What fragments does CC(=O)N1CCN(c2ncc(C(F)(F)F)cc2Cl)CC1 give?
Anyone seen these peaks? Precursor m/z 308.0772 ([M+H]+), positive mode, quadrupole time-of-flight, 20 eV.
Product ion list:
mz = np.array([266.0674,308.0778,223.0250,288.0716,265.0350,86.0603,112.0759])
height = np.array([100,67,26,9,7,4,2])
Collision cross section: 162.4
